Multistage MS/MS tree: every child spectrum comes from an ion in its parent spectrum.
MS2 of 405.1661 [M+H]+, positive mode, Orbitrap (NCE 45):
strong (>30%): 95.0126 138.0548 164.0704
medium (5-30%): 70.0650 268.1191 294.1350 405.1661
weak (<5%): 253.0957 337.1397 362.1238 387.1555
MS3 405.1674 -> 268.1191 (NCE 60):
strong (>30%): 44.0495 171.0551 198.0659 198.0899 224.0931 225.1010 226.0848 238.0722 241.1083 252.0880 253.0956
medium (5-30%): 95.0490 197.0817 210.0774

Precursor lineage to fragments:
C21H21N6O3+ -(C7H7NO2)-> C14H14N5O+
Formula: C21H20N6O3
Smiles: COc1ccc(-n2ncc3c(N4CCN(C(=O)c5ccco5)CC4)ncnc32)cc1
